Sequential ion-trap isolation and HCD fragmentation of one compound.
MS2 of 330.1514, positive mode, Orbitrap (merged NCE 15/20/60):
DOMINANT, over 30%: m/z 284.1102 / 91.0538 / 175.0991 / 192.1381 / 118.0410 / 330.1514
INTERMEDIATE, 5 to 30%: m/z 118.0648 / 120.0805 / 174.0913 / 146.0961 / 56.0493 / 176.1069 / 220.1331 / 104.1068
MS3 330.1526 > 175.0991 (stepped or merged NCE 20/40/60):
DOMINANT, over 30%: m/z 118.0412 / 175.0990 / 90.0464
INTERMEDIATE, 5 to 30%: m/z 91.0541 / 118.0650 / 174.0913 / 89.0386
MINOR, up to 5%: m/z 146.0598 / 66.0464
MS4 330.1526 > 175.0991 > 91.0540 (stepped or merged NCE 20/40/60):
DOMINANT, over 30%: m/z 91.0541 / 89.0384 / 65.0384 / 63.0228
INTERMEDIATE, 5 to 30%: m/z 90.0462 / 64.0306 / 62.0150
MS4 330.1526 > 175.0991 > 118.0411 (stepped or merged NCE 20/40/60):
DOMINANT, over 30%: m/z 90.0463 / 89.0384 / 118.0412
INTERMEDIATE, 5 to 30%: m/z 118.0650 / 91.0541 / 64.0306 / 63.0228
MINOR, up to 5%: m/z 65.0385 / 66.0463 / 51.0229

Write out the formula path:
C19H24NO2S+ -(C8H11OS)-> C11H13NO+ -(C4H6NO)-> C7H7+
C19H24NO2S+ -(C8H11OS)-> C11H13NO+ -(C3H7N)-> C8H6O+
What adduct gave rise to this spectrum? [M+H]+
Which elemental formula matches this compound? C19H23NO2S
Proposed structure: CCOCCCNC(=O)C(Sc1ccccc1)c1ccccc1
Assigned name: N-(3-ethoxypropyl)-2-phenyl-2-(phenylsulfanyl)acetamide
